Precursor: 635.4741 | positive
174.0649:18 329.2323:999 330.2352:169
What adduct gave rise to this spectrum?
[2M+Na]+
Molecular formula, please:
C17H30N4O
Which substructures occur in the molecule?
urea, pyrazole
Canonical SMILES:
CCC1(CC)CCCN(C(=O)Nc2ccn(C(C)C)n2)CC1
MS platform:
Bruker timsTOF Pro 2
CE:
40 eV
CCS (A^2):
262.0
